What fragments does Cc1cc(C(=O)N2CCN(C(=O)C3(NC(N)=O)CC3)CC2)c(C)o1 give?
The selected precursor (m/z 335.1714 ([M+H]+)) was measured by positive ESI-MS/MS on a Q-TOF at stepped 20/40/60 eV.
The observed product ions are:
strong (>30%): 123.0448 [C7H7O2+] 209.1290 [C11H17N2O2+]
medium (5-30%): 99.0563 [C4H7N2O+] 127.0510 [C5H7N2O2+] 274.1562 [C15H20N3O2+] 292.1671 [C15H22N3O3+] 318.1461 [C16H20N3O4+]
weak (<5%): 81.0345 [C5H5O+] 87.0926 [C4H11N2+] 206.0822 [C11H12NO3+] 335.1721 [C16H23N4O4+]
